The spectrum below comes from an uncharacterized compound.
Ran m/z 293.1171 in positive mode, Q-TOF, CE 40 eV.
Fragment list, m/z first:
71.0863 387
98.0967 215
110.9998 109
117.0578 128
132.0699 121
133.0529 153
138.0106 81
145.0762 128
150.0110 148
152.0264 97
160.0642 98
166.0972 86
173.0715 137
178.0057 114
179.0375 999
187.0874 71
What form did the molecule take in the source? [M+H]+
Formula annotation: C14H17ClN4O
What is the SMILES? CC(C)CCn1cc(C(=O)Nc2ccccc2Cl)nn1
